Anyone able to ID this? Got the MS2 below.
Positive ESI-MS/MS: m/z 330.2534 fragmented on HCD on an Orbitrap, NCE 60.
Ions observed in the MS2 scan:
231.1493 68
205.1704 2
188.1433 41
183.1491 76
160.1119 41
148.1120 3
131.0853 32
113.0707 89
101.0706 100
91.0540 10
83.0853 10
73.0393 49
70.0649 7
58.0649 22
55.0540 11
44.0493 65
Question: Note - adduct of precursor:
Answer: [M+H]+
Question: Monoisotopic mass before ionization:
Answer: 329.2467
Question: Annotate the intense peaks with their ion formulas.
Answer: 231.1493 C14H19N2O+; 188.1433 C13H18N+; 183.1491 C10H19N2O+; 160.1119 C11H14N+; 113.0707 C5H9N2O+; 101.0706 C4H9N2O+; 73.0393 C2H5N2O+; 44.0493 C2H6N+
Question: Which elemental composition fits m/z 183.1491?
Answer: C10H19N2O+
Question: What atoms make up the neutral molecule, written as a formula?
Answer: C20H31N3O
Question: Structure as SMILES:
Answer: O=C(NCCCN1CCC(c2ccccc2)C1)NC1CCCCC1
